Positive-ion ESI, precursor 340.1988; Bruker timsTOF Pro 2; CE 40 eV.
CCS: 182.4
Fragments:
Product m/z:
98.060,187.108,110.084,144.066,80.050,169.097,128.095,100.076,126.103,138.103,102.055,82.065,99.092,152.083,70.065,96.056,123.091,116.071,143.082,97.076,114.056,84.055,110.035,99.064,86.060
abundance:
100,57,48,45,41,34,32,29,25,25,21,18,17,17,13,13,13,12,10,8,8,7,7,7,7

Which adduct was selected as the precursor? [M+H]+
Top-ranked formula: C15H25N5O4
Structural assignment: CCCn1[nH]ccc1=NC(=O)CN1CC(O)C(N(C)CC(=O)O)C1
